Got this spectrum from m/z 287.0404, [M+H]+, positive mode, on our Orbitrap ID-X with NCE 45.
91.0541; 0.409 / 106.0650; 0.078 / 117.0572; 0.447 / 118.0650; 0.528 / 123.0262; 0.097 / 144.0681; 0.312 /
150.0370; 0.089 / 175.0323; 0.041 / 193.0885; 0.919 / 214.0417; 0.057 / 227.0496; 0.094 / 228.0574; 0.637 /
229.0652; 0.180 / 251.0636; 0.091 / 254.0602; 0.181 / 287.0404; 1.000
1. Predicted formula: C15H11ClN2S
2. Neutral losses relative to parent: ClH (hydrogen chloride) to 251.0636
3. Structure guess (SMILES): S=c1[nH]cc(-c2ccccc2)n1-c1cccc(Cl)c1
4. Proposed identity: 1-(3-chlorophenyl)-5-phenyl-1H-imidazole-2-thiol
